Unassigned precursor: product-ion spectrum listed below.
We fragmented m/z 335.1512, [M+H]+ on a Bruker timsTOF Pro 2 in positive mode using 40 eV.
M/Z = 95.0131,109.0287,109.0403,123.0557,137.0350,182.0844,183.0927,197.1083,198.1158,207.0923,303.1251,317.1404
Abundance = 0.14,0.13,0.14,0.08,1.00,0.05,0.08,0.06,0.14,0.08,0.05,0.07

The [M+H]+ assignment implies a neutral mass of 335.1512 - 1.0073 = 334.1439 Da.
The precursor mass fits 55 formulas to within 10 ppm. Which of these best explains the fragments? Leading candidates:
C16H19FN4O3 -0.6 ppm, 96%
C10H20FN8O2P +2.5 ppm, 100%
C19H18N4O2 +2.8 ppm, 100%
C9H16F2N10O2 +4.0 ppm, 100%
C11H22N6O4S +4.8 ppm, 100%
Rather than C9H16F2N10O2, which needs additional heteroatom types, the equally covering C19H18N4O2 is selected (+2.8 ppm, RDBE 13).
Peak-by-peak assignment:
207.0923 C14H11N2+, loss of C5H8N2O2
198.1158 C13H14N2+, loss of C6H5N2O2
183.0927 C12H11N2+, loss of C7H8N2O2
137.0350 C6H5N2O2+, loss of C13H14N2
109.0403 C5H5N2O+, loss of C14H14N2O
Bond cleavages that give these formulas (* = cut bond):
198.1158 *Nc1ccccc1N(C)c1ccccc1
183.0927 *Nc1ccccc1N(*)c1ccccc1
137.0350 *C(=O)c1ccc(=O)n(C)n1
109.0403 *c1ccc(=O)n(C)n1
Assigned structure CN(c1ccccc1)c1ccccc1NC(=O)c1ccc(=O)n(C)n1; molecular formula C19H18N4O2.
